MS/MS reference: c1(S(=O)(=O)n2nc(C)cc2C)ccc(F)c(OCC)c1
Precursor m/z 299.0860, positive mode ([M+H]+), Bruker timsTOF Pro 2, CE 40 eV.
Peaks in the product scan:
Low [≤ 5 %] | 167.0617	95.0294 [C6H4F+]	79.0184
Mid [5–30 %] | 174.9866 [C6H4FO3S+]	139.0305	109.0449 [C7H6F+]	107.0128	91.0545 [C7H7+]
High [> 30 %] | 139.0559 [C8H8FO+]	127.0194	111.0244 [C6H4FO+]	83.0294 [C5H4F+]
Ion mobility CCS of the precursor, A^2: 164.1
